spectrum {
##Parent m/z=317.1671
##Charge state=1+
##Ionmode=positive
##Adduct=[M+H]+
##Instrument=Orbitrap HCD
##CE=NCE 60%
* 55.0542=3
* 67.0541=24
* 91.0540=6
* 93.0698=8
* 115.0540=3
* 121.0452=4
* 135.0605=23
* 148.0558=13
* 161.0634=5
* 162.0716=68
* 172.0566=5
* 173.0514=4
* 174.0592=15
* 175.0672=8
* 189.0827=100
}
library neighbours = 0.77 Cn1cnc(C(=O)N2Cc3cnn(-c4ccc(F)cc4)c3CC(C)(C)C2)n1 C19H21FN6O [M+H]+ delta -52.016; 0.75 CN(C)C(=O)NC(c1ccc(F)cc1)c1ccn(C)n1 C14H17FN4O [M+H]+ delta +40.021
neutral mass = 316.1587
candidate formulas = C15H22F2N2O3 (-0.1 ppm), C10H20N8O4 (-2.9 ppm), C18H21FN2O2 (+3.5 ppm), C10H26ClFN6S (-4.4 ppm); 18 CHNOPSFCl formulas within 5 ppm
formula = C18H21FN2O2
precursor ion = C18H22FN2O2+
fragments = 189.0827 C11H10FN2+; 135.0605 C9H8F+; 67.0541 C5H7+
